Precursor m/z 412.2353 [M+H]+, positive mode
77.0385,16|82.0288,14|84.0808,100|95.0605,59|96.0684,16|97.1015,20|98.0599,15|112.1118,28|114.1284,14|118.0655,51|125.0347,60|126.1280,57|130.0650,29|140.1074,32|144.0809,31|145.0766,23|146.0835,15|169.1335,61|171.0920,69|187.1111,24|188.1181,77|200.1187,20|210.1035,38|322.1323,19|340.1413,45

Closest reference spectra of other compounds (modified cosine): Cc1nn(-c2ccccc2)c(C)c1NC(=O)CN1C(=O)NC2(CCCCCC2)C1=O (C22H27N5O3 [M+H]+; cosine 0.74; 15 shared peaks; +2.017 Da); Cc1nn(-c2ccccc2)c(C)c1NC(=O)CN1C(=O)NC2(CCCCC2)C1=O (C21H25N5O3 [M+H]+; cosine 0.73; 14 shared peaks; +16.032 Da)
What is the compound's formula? C22H29N5O3
What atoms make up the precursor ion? C22H30N5O3+
Assign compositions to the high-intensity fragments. 188.1181 C11H14N3+; 171.0920 C11H11N2+; 169.1335 C9H17N2O+; 95.0605 C5H7N2+; 84.0808 C5H10N+
What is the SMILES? CCCC1(CCC)NC(=O)N(CC(=O)Nc2c(C)nn(-c3ccccc3)c2C)C1=O
Instrument: Bruker timsTOF Pro 2
CE: 60 eV
Collision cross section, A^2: 208.6
